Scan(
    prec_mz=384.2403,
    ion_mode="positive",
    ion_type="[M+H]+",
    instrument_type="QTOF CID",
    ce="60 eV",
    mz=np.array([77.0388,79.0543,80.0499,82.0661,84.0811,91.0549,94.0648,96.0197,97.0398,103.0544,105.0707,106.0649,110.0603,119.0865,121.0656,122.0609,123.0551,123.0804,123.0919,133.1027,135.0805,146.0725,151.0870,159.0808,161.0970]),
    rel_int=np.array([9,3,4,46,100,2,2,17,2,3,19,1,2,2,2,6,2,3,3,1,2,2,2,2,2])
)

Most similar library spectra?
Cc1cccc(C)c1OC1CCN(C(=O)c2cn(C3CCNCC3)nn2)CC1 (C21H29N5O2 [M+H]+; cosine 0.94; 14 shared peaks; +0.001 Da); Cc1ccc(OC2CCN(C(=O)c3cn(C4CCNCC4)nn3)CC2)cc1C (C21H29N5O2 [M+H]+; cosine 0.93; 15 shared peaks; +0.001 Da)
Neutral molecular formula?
C21H29N5O2
Composition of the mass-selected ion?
C21H30N5O2+
Propose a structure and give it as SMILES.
Cc1ccc(C)c(OC2CCN(C(=O)c3cn(C4CCNCC4)nn3)CC2)c1
